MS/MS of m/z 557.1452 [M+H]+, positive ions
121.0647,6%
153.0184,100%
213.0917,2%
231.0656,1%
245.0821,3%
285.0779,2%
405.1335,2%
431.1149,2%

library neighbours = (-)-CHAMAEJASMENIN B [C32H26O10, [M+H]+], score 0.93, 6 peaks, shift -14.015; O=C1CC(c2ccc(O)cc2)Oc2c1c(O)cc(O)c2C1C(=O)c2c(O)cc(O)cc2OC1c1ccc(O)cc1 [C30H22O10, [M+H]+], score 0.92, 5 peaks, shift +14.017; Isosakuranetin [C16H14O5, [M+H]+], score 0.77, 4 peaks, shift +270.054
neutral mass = 556.1369
candidate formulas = C18H22F5N8O5P (+1.5 ppm), C21H30F6O6S2 (-1.6 ppm), C31H24O10 (+1.8 ppm), C19H30ClF5N4O3S2 (+2.0 ppm), C29H27ClF2N2O3S (-3.6 ppm); 369 CHNOPSFCl formulas within 5 ppm
formula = C31H24O10
fragments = 245.0821 C14H13O4+, 153.0184 C7H5O4+, 121.0647 C8H9O+
class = Phenylpropanoids and polyketides > Flavonoids > Biflavonoids and polyflavonoids
np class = Shikimates and Phenylpropanoids > Flavonoids > Flavanones
smiles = COc1ccc(C2Oc3cc(O)cc(O)c3C(=O)C2C2C(=O)c3c(O)cc(O)cc3OC2c2ccc(O)cc2)cc1
name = Sikokianin C
main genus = Wikstroemia
instrument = Orbitrap ID-X
collision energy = NCE 20%
